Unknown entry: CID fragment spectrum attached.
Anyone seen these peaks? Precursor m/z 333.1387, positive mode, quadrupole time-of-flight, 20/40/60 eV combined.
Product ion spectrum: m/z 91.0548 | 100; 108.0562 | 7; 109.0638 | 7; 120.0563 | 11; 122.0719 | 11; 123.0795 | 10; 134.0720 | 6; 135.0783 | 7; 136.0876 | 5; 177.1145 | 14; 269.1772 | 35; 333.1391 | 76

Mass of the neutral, [M+H]+ basis: 333.1387 - 1.0073 = 332.1314 Da
Mass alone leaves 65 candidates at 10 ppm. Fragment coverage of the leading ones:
C13H21FN4O3S -1.3 ppm, 100%
C16H20N4O2S +2.2 ppm, 100%
C14H25N2O3PS -2.8 ppm, 100%
C15H25ClN2O2S -3.3 ppm, 97%
Tie-break: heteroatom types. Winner C16H20N4O2S (+2.2 ppm, RDBE 9); runner-up C13H21FN4O3S needs more element kinds.
Given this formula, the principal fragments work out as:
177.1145 C9H13N4+, loss of C7H8O2S
136.0876 C7H10N3+, loss of C9H11NO2S
134.0720 C7H8N3+, loss of C9H13NO2S
122.0719 C6H8N3+, loss of C10H13NO2S
120.0563 C6H6N3+, loss of C10H15NO2S
108.0562 C5H6N3+, loss of C11H15NO2S
91.0548 C7H7+, loss of C9H14N4O2S; benzyl/tropylium
Bond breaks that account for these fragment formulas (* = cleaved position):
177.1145 *N1CCN(c2cnccn2)C(C)C1
108.0562 *CN(*)c1cnccn1
91.0548 *Cc1ccccc1
Structure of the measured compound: 2-(2-methyl-4-phenylmethanesulfonylpiperazin-1-yl)pyrazine, C16H20N4O2S, n1ccnc(N2CCN(S(=O)(=O)Cc3ccccc3)CC2C)c1.
